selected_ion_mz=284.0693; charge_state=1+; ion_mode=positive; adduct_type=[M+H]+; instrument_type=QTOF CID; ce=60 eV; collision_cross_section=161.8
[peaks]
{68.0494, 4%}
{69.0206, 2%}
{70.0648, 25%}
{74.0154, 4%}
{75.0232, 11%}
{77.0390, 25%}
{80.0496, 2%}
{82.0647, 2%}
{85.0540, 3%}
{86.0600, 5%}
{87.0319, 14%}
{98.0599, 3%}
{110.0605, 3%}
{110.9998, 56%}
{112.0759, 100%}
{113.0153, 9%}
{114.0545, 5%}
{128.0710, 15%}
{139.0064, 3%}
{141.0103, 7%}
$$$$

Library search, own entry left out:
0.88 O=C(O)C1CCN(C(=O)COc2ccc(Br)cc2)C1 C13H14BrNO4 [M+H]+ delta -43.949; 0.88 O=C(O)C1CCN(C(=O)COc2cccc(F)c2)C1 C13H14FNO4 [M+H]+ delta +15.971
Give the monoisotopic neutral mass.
283.0611
Molecular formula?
C13H14ClNO4
Fragment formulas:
112.0759 C6H10NO+, 110.9998 C6H4Cl+, 70.0648 C4H8N+
What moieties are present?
carboxylic acid, amide, benzene ring, pyrrolidine, aryl chloride
Elucidated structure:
O=C(O)C1CCN(C(=O)COc2ccccc2Cl)C1
Best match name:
1-[2-(2-chlorophenoxy)acetyl]pyrrolidine-3-carboxylic acid
